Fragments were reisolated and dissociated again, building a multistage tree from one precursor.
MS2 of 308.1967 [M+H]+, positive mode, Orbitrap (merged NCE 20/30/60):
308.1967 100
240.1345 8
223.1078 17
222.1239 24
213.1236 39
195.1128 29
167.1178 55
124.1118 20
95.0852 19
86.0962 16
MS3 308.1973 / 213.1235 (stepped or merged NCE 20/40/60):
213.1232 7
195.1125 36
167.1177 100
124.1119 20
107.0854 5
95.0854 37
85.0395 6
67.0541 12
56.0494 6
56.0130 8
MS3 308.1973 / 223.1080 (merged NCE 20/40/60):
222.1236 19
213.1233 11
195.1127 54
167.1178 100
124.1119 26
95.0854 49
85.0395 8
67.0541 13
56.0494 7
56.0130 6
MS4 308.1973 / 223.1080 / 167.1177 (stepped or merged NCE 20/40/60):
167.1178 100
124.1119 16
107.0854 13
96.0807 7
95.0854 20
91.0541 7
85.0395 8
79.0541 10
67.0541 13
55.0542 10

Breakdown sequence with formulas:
C16H26N3O3+, minus C5H11N gives C11H15N2O3+, minus C2O2 gives C9H15N2O+
formula	C16H25N3O3
smiles	CC1CCCCC12NC(=O)N(CC(=O)NC1CCCC1)C2=O
